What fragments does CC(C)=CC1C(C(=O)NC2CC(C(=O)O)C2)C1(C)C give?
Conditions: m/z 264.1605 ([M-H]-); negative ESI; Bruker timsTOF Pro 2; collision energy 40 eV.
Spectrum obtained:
70.0680 <4>
114.0561 <100>
134.0731 <47>
147.0839 <4>
149.0964 <24>
166.1229 <2>
192.1376 <6>
Ion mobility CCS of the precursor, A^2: 173.5
